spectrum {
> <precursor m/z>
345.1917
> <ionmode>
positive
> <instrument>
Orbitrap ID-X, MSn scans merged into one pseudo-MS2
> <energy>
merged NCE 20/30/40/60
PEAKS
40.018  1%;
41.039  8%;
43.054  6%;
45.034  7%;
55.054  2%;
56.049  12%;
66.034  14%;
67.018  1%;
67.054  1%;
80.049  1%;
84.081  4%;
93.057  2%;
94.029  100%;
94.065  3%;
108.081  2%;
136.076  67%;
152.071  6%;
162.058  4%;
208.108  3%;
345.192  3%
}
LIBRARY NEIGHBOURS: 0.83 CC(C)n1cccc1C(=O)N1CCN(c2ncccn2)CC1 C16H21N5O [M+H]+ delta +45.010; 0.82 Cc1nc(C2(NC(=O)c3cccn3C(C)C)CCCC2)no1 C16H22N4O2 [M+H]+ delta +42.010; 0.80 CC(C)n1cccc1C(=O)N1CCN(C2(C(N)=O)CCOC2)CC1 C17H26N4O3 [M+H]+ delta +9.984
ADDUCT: [M+H]+
CANDIDATE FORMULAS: C18H24N4O3 (-1.2 ppm), C9H26FN8O3P (-1.5 ppm), C10H26ClFN8O2 (-2.0 ppm), C11H24N10OS (-3.2 ppm); 23 CHNOPSFCl formulas within 5 ppm
FORMULA: C18H24N4O3
FRAGMENTS: 152.071 C8H10NO2+, 136.076 C8H10NO+, 94.029 C5H4NO+, 66.034 C4H4N+, 45.034 C2H5O+, 43.054 C3H7+, 41.039 C3H5+
RDBE: 9
SMILES: CCCn1cccc1C(=O)N1CCC2CCC21c1nnc(COC)o1
